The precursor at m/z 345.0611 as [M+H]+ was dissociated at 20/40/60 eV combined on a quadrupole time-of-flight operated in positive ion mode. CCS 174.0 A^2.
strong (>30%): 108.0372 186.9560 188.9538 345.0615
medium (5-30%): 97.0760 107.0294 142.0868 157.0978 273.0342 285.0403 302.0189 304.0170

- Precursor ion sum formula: C14H19BrFN2O2+
- For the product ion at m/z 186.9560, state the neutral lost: C7H14N2O2
- Write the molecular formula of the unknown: C14H18BrFN2O2
- Total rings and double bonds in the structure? 6
- Deduced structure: COCC(=O)N1CCN(Cc2cc(F)cc(Br)c2)CC1
